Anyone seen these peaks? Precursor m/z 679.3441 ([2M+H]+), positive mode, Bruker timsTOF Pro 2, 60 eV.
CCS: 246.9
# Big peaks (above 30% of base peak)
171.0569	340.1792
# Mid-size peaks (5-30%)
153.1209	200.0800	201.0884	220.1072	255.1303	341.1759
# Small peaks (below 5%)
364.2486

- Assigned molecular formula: C18H21N5O2
- Peak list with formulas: 200.0800 C11H10N3O+, 171.0569 C10H7N2O+
- Predicted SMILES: O=C(c1ccn(-c2ccccc2)n1)N1CCC(N2CCNC2=O)CC1
- Putative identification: 1-[1-(1-phenyl-1H-pyrazole-3-carbonyl)piperidin-4-yl]imidazolidin-2-one
